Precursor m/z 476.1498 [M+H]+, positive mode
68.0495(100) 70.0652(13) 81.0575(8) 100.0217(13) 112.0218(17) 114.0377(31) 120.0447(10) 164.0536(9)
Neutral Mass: 475.1413
Candidate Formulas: C13H27FN7O7PS (+2.3 ppm), C22H25N3O7S (+2.5 ppm), C11H29F3N7O4PS2 (+2.8 ppm), C23H24ClF2N5S (+3.4 ppm), C14H29N5O9S2 (+3.9 ppm); 149 CHNOPSFCl formulas within 5 ppm
Formula: C22H25N3O7S
Precursor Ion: C22H26N3O7S+
Fragments: 114.0377 C5H8NS+; 112.0218 C5H6NS+; 68.0495 C4H6N+
Diagnostic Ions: 70.0652 = pyrrolinium (proline/pyrrolidine immonium)
Smiles: CC(O)C1C(=O)N2C(C(=O)O)=C(SC3CNC(C(=O)Nc4cccc(C(=O)O)c4)C3)C(C)C12
Name: Ertapenem
Instrument: Orbitrap ID-X
Collision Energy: 60% (normalized)
